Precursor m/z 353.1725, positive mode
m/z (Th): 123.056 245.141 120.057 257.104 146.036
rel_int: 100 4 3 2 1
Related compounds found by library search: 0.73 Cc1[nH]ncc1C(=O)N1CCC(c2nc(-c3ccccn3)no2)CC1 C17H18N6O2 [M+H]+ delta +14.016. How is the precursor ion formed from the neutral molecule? [M+H]+. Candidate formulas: C18H20N6O2 (+1.3 ppm), C18H28N2OS2 (+2.6 ppm), C11H25FN8S2 (+7.0 ppm); 58 CHNOPSFCl formulas within 10 ppm. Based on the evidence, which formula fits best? C18H20N6O2. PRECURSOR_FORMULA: C18H21N6O2+. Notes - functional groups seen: amide; pyridine; piperidine; pyrazole. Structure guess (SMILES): Cc1cnn(C)c1C(=O)N1CCC(c2nc(-c3ccccn3)no2)CC1. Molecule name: 2-{5-[1-(1,4-dimethyl-1H-pyrazole-5-carbonyl)piperidin-4-yl]-1,2,4-oxadiazol-3-yl}pyridine. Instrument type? Bruker timsTOF Pro 2. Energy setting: 40 eV. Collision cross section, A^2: 176.7.
